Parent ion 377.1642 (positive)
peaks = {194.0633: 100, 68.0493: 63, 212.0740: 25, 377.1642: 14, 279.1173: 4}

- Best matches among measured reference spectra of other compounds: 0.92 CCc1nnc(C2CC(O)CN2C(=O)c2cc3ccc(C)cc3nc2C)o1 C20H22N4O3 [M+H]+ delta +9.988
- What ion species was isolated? [M+H]+
- Formula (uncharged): C18H24N4O3S
- Key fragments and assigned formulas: 279.1173 C14H19N2O2S+, 194.0633 C10H12NOS+, 68.0493 C4H6N+
- SMILES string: n1c(C2CCCC2)sc(C(=O)N2CC(O)CC2c2nnc(CC)o2)c1C
- Name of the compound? (3R,5R)-1-(2-cyclopentyl-4-methyl-1,3-thiazole-5-carbonyl)-5-(5-ethyl-1,3,4-oxadiazol-2-yl)pyrrolidin-3-ol
- Instrument: Orbitrap ID-X
- Which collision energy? 20% (normalized)
